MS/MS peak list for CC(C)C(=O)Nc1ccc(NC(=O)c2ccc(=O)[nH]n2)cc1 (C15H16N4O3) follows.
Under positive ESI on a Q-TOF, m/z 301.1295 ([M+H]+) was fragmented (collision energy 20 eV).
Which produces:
Big peaks [> 30 %] at m/z 161.1082 179.1185 231.0884 283.1194 301.1299.
Mid-size peaks [5–30 %] at m/z 123.0197.
Small peaks [≤ 5 %] at m/z 178.1108 213.0778 214.0613.
